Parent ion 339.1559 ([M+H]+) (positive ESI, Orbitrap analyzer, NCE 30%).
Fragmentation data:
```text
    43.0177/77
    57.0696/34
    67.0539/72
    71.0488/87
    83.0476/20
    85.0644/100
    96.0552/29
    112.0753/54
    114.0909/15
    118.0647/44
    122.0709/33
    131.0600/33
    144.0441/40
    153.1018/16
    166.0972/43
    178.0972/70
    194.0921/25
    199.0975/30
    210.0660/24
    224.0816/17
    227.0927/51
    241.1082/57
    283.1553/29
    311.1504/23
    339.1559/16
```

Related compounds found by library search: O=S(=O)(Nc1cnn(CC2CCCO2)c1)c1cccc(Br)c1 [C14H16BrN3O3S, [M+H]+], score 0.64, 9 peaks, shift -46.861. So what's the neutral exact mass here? 338.1491. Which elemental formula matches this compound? C17H18N6O2. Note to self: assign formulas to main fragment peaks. 178.0972 C9H12N3O+; 85.0644 C5H9O+; 71.0488 C4H7O+; 67.0539 C5H7+; 43.0177 C2H3O+. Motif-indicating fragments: 57.0696 = butyl cation. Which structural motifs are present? amide; benzene ring; pyrazole. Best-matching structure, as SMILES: O=C(Nc1cnn(CC2CCCO2)c1)c1cn(-c2ccccc2)nn1.
